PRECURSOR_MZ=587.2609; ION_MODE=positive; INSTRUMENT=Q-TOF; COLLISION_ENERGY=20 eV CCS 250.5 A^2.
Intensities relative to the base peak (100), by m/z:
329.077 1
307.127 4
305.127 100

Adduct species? [2M+Na]+. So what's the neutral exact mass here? 282.1368. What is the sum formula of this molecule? C17H18N2O2. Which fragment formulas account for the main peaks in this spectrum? 305.127 C17H18N2NaO2+.
